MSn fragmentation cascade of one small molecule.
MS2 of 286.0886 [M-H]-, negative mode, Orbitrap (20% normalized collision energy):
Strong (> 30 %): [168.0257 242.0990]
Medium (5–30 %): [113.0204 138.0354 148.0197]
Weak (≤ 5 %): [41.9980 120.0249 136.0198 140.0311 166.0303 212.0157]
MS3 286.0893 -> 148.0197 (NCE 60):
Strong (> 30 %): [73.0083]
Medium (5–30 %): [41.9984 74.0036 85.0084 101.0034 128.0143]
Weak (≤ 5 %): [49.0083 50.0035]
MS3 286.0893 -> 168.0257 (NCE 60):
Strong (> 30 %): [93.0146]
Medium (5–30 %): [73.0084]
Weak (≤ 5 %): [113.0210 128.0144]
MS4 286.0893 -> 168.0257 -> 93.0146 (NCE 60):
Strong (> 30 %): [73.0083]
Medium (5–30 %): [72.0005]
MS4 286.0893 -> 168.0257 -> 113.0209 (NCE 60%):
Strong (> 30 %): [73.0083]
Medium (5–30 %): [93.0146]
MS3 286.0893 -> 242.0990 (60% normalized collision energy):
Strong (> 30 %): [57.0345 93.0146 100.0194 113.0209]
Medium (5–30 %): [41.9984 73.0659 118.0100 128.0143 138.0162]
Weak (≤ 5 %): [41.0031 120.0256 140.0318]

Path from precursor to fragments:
C13H14F2NO4- -(CO2)-> C12H14F2NO2-
{"formula": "C13H15F2NO4", "smiles": "CC(C)(C)OC(=O)NC(C(=O)O)c1ccc(F)cc1F"}
